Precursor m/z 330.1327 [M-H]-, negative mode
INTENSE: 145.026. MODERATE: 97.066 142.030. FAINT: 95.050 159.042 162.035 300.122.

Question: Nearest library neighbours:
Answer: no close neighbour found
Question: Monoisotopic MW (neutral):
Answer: 331.1395
Question: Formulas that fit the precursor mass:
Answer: C16H20F3NO3 (+1.4 ppm), C13H21F4NO4 (-2.1 ppm), C14H25N3O2S2 (+3.5 ppm), C9H26ClN7S2 (+6.1 ppm); 48 CHNOPSFCl formulas within 10 ppm
Question: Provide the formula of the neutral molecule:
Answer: C16H20F3NO3
Question: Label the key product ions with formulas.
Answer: 145.026 C7H4F3-; 142.030 C9H4NO-; 97.066 C6H9O-
Question: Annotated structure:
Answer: O=C(NC(CO)c1ccccc1C(F)(F)F)C1(O)CCCCC1
Question: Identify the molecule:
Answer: 1-hydroxy-N-{2-hydroxy-1-[2-(trifluoromethyl)phenyl]ethyl}cyclohexane-1-carboxamide
Question: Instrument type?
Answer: Bruker timsTOF Pro 2
Question: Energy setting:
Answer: 40 eV
Question: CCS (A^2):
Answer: 174.2
